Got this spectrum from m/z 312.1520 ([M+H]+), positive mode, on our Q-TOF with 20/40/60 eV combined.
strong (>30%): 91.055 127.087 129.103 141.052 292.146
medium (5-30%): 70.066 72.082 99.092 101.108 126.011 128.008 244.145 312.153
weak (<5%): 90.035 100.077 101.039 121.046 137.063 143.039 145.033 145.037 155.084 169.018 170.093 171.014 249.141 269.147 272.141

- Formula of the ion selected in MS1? C15H20F2N3O2+
- m/z 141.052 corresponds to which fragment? C8H7F2+
- What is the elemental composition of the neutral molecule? C15H19F2N3O2
- Annotated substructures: lactam; urea; benzene ring; piperazine
- Putative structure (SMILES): CC1CN(C(=O)NCc2ccc(C(F)F)cc2)CC(=O)N1C
